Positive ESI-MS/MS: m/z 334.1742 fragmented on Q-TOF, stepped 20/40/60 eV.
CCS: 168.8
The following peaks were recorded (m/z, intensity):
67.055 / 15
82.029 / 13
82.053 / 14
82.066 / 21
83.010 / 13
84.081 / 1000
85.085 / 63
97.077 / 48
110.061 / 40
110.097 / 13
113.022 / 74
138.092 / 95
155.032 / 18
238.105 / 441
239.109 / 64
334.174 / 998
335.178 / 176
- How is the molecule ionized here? [M+H]+
- Formula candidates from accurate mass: C15H22F3N3O2 (+1.5 ppm), C18H24FN3S (-1.7 ppm), C17H29ClFNS (-7.2 ppm), C14H28N3O2PS (+8.8 ppm), C14H24FN3O5 (-9.2 ppm); 34 CHNOPSFCl formulas within 10 ppm
- Top-ranked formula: C15H22F3N3O2
- What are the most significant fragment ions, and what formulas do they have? 238.105 C10H15F3NO2+; 113.022 C3H4F3O+; 97.077 C5H9N2+; 84.081 C5H10N+
- Which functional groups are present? amide; piperidine; imidazole; trifluoromethyl
- Resolved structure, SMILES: n1(C2CCCN(C(=O)CCOCC(F)(F)F)C2)ccnc1CC
- Name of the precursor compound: 1-[3-(2-ethyl-1H-imidazol-1-yl)piperidin-1-yl]-3-(2,2,2-trifluoroethoxy)propan-1-one
